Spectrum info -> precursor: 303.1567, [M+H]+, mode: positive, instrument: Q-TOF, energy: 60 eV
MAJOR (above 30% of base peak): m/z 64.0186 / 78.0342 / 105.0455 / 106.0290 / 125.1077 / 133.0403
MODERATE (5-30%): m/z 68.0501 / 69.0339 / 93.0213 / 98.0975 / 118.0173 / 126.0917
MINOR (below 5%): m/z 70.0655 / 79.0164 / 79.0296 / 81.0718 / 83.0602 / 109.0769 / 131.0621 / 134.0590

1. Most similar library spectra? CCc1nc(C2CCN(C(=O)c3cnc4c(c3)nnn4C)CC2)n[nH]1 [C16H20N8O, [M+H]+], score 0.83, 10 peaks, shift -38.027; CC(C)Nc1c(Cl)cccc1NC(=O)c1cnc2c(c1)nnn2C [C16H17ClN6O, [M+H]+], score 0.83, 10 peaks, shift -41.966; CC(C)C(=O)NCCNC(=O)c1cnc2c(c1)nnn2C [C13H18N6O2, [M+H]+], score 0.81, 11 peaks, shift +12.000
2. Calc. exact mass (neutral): 302.1491
3. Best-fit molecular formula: C14H18N6O2
4. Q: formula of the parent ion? C14H19N6O2+
5. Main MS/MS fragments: 133.0403 C7H5N2O+; 125.1077 C7H13N2+; 105.0455 C6H5N2+; 78.0342 C5H4N+; 64.0186 C4H2N+
6. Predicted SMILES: CC(CN1CCCC1=O)NC(=O)c1cnc2c(c1)nnn2C
